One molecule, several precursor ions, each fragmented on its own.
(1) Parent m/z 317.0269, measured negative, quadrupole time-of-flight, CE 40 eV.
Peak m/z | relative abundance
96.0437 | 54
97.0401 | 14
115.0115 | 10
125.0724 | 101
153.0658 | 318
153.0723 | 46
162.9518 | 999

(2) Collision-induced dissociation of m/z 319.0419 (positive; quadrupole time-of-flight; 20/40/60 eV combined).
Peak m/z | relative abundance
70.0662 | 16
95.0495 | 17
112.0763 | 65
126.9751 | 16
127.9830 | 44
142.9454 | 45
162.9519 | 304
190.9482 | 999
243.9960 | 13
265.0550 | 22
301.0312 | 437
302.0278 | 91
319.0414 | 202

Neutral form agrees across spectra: 318.0342 from 317.0269 as [M-H]-; 318.0346 from 319.0419 as [M+H]+.
Formula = C13H13Cl2FN2O2
Fragments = from the [M+H]+ precursor, 301.0312 C13H12Cl2FN2O+; 190.9482 C7H2Cl2FO+; 162.9519 C6H2Cl2F+; 142.9454 C6HCl2+; 112.0763 C6H10NO+
Smiles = O=C1CCCC(CNC(=O)c2cc(Cl)c(F)cc2Cl)N1
